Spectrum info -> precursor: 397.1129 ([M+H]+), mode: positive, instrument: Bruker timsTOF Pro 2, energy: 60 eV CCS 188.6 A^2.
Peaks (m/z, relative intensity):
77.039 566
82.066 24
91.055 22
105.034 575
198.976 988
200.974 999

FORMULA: C18H25BrN2O3
FRAGMENTS: 198.976 C8H8BrO+; 105.034 C7H5O+; 77.039 C6H5+
DIAGNOSTIC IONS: 91.055 = benzyl/tropylium; 77.039 = phenyl
RDBE: 7
GROUPS: amide; methoxy; tertiary amine; benzene ring; piperidine; morpholine; aryl bromide
SMILES: COc1ccc(CN2CCCC(C(=O)N3CCOCC3)C2)cc1Br
